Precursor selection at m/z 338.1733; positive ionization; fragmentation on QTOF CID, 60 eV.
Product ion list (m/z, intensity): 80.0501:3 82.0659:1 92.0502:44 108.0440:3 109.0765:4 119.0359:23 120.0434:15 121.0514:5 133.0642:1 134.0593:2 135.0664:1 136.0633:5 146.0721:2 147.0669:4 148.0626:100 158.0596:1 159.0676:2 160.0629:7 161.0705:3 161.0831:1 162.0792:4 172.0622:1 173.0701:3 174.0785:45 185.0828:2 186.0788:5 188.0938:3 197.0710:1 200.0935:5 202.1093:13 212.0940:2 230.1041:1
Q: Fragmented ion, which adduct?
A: [M+H]+
Q: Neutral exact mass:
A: 337.1651
Q: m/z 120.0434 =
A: C7H6NO+
Q: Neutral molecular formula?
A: C17H19N7O
Q: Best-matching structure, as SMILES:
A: n1cnc(N2CCC(C(=O)NCc3cccnc3)CC2)c2cn[nH]c12
